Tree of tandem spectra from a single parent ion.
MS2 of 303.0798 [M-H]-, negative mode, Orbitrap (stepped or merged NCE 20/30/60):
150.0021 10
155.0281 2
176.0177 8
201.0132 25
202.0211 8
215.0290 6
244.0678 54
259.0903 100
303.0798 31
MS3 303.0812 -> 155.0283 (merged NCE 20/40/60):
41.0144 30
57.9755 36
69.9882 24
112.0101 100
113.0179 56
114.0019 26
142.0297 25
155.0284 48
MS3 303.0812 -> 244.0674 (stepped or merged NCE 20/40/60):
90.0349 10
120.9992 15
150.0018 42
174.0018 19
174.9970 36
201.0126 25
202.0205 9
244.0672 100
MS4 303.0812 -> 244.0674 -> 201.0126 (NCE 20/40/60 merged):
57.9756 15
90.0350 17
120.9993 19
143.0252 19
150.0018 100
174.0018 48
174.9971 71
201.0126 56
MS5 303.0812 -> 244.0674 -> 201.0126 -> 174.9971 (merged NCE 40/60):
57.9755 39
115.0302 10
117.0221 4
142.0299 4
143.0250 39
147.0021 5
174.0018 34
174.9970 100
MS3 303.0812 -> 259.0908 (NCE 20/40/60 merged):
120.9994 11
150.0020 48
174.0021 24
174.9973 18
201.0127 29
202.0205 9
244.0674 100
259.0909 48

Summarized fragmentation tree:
C15H15N2O3S- -(C2H3O2)-> C13H12N2OS- -(C3H7)-> C10H5N2OS- -(C2H2)-> C8H3N2OS-
C15H15N2O3S- -(CO2)-> C14H15N2OS-
FORMULA	C15H16N2O3S
SMILES	CCCCc1c(O)nc2sc3cc(OC)ccc3n2c1=O
